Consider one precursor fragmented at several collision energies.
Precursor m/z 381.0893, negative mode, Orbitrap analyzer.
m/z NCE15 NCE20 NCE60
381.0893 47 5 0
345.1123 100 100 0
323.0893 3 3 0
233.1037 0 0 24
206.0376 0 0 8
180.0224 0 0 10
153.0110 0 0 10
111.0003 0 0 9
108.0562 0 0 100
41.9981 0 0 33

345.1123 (C17H18ClN4O2-) dominates at low energy and 108.0562 (C5H6N3-) at high energy.
adduct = [M+Cl]-
fragments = 345.1123 C17H18ClN4O2-; 233.1037 C11H13N4O2-; 153.0110 C8H6ClO-; 108.0562 C5H6N3-; 41.9981 CNO-
formula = C17H19ClN4O2
smiles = C1OCCC(NC(=O)c2ccc(Cl)cc2)C1Nc1ccnc(C)n1
